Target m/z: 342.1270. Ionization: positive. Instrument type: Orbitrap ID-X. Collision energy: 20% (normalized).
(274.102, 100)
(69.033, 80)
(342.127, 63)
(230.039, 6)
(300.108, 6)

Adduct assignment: [M+H]+. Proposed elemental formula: C15H20FN3O3S. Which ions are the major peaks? 274.102 C11H17FN3O2S+, 230.039 C8H9FN3O2S+, 69.033 C4H5O+. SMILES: CC1(C)CN(C(=O)C2CC2)CCN1S(=O)(=O)c1cncc(F)c1. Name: 4-cyclopropanecarbonyl-1-[(5-fluoropyridin-3-yl)sulfonyl]-2,2-dimethylpiperazine.
